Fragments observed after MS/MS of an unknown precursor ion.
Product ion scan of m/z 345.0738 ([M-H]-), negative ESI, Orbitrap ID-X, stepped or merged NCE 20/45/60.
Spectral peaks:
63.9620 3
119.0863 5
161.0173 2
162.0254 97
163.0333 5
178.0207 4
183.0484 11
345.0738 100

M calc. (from [M-H]-): 345.0738 + 1.0073 = 346.0811 Da
Searched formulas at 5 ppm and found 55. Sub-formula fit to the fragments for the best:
C17H18N2O2S2 +0.3 ppm, 100%
C12H21F2O5PS -1.3 ppm, 100%
C16H20ClFO3S +1.5 ppm, 100%
C13H21ClF2O4S -1.8 ppm, 100%
C14H19FN2O3S2 -3.0 ppm, 100%
Rather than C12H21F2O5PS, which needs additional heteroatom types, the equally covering C17H18N2O2S2 is selected (+0.3 ppm, RDBE 10).
Formulas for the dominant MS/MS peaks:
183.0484 C9H11O2S-, loss of C8H6N2S
163.0333 C8H7N2S-, loss of C9H10O2S
162.0254 C8H6N2S-, loss of C9H11O2S
119.0863 C9H11-, loss of C8H6N2O2S2
63.9620 O2S-, loss of C17H17N2S
Give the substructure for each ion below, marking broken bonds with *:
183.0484 *S(=O)(=O)c1c(C)cc(C)cc1C
163.0333 *Nc1nc2c(C)cccc2s1
162.0254 *Nc1nc2c(C)cccc2s1
119.0863 *c1c(C)cc(C)cc1C
Annotation: Cc1cc(C)c(S(=O)(=O)Nc2nc3c(C)cccc3s2)c(C)c1, C17H18N2O2S2
